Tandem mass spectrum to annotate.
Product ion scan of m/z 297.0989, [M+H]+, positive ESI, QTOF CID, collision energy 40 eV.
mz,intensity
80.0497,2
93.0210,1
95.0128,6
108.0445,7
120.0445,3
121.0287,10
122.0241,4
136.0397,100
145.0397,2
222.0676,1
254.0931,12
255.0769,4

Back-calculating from [M+H]+, 297.0989 - 1.0073 yields a neutral mass of 296.0916 Da.
Candidates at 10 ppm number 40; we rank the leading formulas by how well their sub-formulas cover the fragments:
C12H13FN4O4 -1.6 ppm, 100%
C15H12N4O3 +2.3 ppm, 100%
C13H17N2O4P -3.3 ppm, 100%
C10H13ClN8O +5.2 ppm, 100%
Equal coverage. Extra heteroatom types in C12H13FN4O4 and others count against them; C15H12N4O3 stands (+2.3 ppm, RDBE 12).
Fragment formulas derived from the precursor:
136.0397 C7H6NO2+, loss of C8H7N3O
122.0241 C6H4NO2+, loss of C9H9N3O
121.0287 C7H5O2+, loss of C8H8N4O
108.0445 C6H6NO+, loss of C9H7N3O2
Explained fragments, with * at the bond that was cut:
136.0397 *C(=O)c1ccc(OC)nc1
122.0241 *Oc1ccc(C(*)=O)cn1
108.0445 *c1ccc(OC)nc1
Assigned: 6-methoxy-N-[4-(1,3,4-oxadiazol-2-yl)phenyl]pyridine-3-carboxamide / C15H12N4O3 / COc1ccc(C(=O)Nc2ccc(-c3nnco3)cc2)cn1
Positional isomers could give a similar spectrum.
